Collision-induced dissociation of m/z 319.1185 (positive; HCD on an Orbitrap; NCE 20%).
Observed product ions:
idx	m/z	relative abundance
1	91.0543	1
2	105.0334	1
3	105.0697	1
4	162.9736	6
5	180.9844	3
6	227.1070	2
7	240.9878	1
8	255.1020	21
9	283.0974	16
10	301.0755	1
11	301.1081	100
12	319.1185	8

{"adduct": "[M+H]+", "formula": "C17H18O6", "class": "Pyranones and derivatives", "smiles": "O=c1cc(CCc2ccccc2)oc2c1C(O)C(O)C(O)C2O", "name": "Agarotetrol"}
